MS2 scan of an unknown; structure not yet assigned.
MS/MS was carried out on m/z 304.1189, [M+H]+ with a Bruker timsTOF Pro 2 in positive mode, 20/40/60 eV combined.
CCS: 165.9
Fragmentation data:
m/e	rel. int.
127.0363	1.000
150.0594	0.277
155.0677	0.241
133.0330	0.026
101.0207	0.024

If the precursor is [M+H]+, then M = 304.1189 - 1.0073 = 303.1116 Da.
Entry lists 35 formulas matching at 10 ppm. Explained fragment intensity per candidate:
C9H14F5N5O -0.8 ppm, 100%
C12H13F4N5 +3.0 ppm, 100%
C14H19F2NO2S +3.9 ppm, 100%
Same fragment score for C14H19F2NO2S and C12H13F4N5; reported formula C14H19F2NO2S (error +3.9 ppm, RDBE 5).
Top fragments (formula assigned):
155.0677 C9H9F2+, loss of C5H11NO2S
150.0594 C5H12NO2S+, loss of C9H8F2
127.0363 C7H5F2+, loss of C7H15NO2S
Product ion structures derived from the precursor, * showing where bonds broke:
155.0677 *C(CC)c1ccc(F)cc1F
150.0594 *NCC1CCCS1(=O)=O
127.0363 *C(*)c1ccc(F)cc1F
Formula C14H19F2NO2S - structure CCC(NCC1CCCS1(=O)=O)c1ccc(F)cc1F.
